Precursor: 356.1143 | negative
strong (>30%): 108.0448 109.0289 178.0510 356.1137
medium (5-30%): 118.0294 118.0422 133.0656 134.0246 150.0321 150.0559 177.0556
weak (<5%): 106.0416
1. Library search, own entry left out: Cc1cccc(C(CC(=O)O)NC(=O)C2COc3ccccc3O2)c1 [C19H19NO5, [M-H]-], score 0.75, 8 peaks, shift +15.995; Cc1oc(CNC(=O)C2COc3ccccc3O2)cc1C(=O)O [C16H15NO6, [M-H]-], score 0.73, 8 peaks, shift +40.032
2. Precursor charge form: [M-H]-
3. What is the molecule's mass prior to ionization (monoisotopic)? 357.1212
4. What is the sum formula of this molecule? C19H19NO6
5. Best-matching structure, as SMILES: c12ccccc1OC(C(=O)NCCc1ccc(C(=O)O)cc1OC)CO2
6. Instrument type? Bruker timsTOF Pro 2
7. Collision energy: 20/40/60 eV combined
8. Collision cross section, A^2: 178.1
